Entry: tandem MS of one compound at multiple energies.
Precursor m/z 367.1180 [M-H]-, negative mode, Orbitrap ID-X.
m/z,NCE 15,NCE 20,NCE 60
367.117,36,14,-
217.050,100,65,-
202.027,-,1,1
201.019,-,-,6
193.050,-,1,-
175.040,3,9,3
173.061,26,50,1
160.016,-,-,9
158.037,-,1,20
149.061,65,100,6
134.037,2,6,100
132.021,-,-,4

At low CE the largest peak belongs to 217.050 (C12H9O4-); by high CE, 134.037 (C8H6O2-) is largest.
Main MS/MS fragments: 217.050 C12H9O4-; 173.061 C11H9O2-; 158.037 C10H6O2-; 149.061 C9H9O2-; 134.037 C8H6O2-. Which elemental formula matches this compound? C21H20O6. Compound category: Diarylheptanoids / Linear diarylheptanoids. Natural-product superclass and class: Shikimates and Phenylpropanoids / Diarylheptanoids. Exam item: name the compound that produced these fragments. curcumin. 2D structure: COc1cc(C=CC(=O)CC(=O)C=Cc2ccc(O)c(OC)c2)ccc1O.
